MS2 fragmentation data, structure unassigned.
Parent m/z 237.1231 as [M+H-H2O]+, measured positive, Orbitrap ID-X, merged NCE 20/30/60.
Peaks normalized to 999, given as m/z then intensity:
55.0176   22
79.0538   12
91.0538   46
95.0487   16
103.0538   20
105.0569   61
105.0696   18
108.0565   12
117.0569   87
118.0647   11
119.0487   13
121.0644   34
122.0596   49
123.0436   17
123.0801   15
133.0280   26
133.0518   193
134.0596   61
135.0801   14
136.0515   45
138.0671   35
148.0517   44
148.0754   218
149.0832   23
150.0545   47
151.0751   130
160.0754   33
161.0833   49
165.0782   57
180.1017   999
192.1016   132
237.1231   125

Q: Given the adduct [M+H-H2O]+, what is the neutral mass? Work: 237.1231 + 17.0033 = 254.1264 Da.
Neutral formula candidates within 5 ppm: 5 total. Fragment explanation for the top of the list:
C10H20F2N2OS -0.2 ppm, 0%
C12H18N2O4 -1.1 ppm, 100%
C7H19ClN6O2 +2.3 ppm, 62%
The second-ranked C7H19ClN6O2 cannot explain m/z 117.0569, whereas C12H18N2O4 assigns it as C8H7N+.
Since C12H18N2O4 explains more fragment intensity than any rival, it was chosen (-1.1 ppm, RDBE 5).
Formulas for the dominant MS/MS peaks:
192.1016 C11H14NO2+, loss of formamide (or NH3 + CO) (CH3NO)
180.1017 C10H14NO2+, loss of C2H3NO
151.0751 C9H11O2+, loss of C3H6N2O
148.0754 C9H10NO+, loss of C3H7NO2
133.0518 C8H7NO+, loss of C4H10NO2
Structure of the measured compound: midodrine, C12H18N2O4, COc1ccc(OC)c(C(O)CNC(=O)CN)c1.
No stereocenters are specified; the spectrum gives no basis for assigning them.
